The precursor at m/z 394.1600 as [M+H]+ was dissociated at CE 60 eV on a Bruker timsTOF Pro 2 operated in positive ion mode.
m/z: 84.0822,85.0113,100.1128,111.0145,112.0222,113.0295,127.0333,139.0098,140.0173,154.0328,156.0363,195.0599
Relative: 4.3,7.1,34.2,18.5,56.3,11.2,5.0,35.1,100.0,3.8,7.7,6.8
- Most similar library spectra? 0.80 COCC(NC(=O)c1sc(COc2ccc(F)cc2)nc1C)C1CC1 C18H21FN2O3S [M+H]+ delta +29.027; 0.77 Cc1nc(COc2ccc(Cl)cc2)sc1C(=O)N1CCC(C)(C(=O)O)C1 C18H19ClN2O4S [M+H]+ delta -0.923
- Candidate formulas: C19H24FN3O3S (+1.2 ppm), C22H20F5N (+2.9 ppm), C10H25ClFN7O6 (-3.0 ppm), C14H24F5N3O2S (+4.5 ppm), C20H25FNO4P (+5.6 ppm); 116 CHNOPSFCl formulas within 10 ppm
- Determine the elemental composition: C19H24FN3O3S
- Label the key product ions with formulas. 113.0295 C5H7NS+, 100.1128 C6H14N+, 84.0822 C5H10N+
- Determine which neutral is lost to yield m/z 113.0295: C14H18FN2O3
- Translate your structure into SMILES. CCC(NC(=O)c1sc(COc2ccc(F)cc2)nc1C)(C(N)=O)C(C)C
- Name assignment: 2-ethyl-2-({2-[(4-fluorophenoxy)methyl]-4-methyl-1,3-thiazol-5-yl}formamido)-3-methylbutanamide
